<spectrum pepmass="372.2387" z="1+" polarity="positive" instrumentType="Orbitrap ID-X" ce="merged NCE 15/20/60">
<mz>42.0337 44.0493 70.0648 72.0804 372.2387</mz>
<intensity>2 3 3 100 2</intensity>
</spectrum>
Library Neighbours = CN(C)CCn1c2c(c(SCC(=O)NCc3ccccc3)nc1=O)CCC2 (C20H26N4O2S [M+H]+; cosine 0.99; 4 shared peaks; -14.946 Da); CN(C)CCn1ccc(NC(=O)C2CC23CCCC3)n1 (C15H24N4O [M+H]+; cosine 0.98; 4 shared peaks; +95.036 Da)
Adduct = [M+H]+
Candidate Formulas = C19H33NO6 (+1.7 ppm), C20H29N5O2 (-1.9 ppm), C11H31FN9O2P (-2.2 ppm), C13H34N5O5P (+4.5 ppm), C14H35Cl2N7 (-4.5 ppm); 18 CHNOPSFCl formulas within 5 ppm
Formula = C20H29N5O2
Groups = amide, tertiary amine, pyridine, pyrazole
Smiles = CCC(C)n1ncc(C(=O)Nc2ccnc(OCCN(C)C)c2)c1C1CC1
